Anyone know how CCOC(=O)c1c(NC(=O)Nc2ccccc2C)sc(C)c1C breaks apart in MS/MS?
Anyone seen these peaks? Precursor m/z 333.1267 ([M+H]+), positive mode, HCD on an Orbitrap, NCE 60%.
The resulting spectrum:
# over 30%
126.037 [C6H8NS+] 154.032 [C7H8NOS+]
# 5 to 30%
99.026 180.012 [C8H6NO2S+]
# up to 5%
65.039 91.054 [C7H7+] 92.049 [C6H6N+] 93.057 [C6H7N+]
